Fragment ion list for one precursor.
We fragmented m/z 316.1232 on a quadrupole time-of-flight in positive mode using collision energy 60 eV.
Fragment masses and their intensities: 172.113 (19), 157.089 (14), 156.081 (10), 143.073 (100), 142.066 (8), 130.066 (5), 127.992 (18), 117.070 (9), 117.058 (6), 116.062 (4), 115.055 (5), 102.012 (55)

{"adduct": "[M+H]+", "formula": "C15H17N5OS", "smiles": "CCc1cccc2c(CCNC(=O)Nc3nncs3)c[nH]c12"}
